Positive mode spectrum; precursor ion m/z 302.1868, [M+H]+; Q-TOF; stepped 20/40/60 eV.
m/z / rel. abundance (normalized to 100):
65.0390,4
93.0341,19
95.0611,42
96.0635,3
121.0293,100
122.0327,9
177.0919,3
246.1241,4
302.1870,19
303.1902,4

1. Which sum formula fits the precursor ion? C17H24N3O2+
2. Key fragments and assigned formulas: 121.0293 C7H5O2+; 95.0611 C5H7N2+; 93.0341 C6H5O+
3. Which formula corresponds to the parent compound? C17H23N3O2
4. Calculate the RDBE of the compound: 8
5. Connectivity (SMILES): CN(Cc1nccn1C)C(=O)c1ccc(OC(C)(C)C)cc1
